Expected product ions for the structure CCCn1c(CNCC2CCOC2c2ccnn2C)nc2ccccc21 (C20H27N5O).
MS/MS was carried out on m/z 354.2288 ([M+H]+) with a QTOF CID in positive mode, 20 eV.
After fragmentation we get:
**high (>30%)** 173.108 [C11H13N2+] / 202.135 [C12H16N3+] / 354.229 [C20H28N5O+]
**mid (5-30%)** 161.108 [C10H13N2+]
CCS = 183.1
